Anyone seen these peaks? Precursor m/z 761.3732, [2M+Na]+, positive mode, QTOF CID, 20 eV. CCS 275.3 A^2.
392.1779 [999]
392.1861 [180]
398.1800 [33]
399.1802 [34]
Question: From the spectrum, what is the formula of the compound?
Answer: C18H23N7O2
